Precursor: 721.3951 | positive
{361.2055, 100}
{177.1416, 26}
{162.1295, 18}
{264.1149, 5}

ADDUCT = [2M+H]+
FORMULA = C22H24N4O
SMILES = Cn1cccc1C1CCCCCN1C(=O)c1cnnc(-c2ccccc2)c1
NAME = 2-(1-methyl-1H-pyrrol-2-yl)-1-(6-phenylpyridazine-4-carbonyl)azepane
INSTRUMENT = Bruker timsTOF Pro 2
COLLISION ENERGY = 20/40/60 eV combined
CCS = 257.2
